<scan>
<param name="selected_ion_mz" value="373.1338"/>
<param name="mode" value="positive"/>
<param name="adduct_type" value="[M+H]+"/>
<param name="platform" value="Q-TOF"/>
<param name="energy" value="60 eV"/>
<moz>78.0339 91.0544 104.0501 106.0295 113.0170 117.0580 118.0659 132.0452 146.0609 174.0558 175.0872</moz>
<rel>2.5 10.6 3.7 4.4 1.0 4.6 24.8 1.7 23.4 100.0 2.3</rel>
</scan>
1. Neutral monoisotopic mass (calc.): 372.1256
2. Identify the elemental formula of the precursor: C18H21N4O3S+
3. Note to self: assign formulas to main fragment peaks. 174.0558 C10H8NO2+, 146.0609 C9H8NO+, 118.0659 C8H8N+, 117.0580 C8H7N+, 104.0501 C7H6N+, 91.0544 C7H7+
4. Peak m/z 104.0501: C7H6N+
5. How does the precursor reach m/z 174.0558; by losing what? C8H13N3OS
6. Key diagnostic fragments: 91.0544 = benzyl/tropylium
7. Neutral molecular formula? C18H20N4O3S
8. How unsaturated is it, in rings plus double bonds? 11
9. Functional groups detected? amide, lactam, tertiary amine, benzene ring, morpholine, thiazole
10. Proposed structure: O=C1CCc2cc(C(=O)Nc3nc(CN4CCOCC4)cs3)ccc2N1
